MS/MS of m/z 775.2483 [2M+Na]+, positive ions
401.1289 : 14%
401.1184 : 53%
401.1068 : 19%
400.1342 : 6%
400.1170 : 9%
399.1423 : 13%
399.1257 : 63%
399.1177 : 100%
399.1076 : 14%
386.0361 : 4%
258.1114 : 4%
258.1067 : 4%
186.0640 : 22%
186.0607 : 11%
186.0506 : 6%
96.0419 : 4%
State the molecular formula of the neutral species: C18H21ClN4O3. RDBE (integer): 10. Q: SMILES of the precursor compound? Cc1cc(Cl)ccc1OCC(=O)NCC1CCn2ncc(C(N)=O)c2C1. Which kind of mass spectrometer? Bruker timsTOF Pro 2. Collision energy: 60 eV. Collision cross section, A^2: 268.7.
